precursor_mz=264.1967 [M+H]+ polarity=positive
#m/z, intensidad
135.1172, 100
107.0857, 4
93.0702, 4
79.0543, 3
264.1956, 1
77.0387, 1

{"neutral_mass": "263.1885", "formula": "C16H25NO2", "smiles": "O=C(NCC1CCCO1)C12CC3CC(CC(C3)C1)C2", "instrument": "Bruker timsTOF Pro 2", "collision_energy": "40 eV", "ccs": "164.7"}
